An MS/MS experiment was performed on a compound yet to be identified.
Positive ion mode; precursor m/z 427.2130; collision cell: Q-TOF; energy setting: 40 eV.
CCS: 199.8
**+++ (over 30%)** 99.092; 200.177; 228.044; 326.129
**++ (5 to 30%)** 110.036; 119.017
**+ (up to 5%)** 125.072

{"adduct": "[M+H]+", "formula": "C18H30N6O4S", "smiles": "CCN(CC)C(=O)CN1CCN(C(=O)Nc2ccnn2C2CCS(=O)(=O)C2)CC1"}
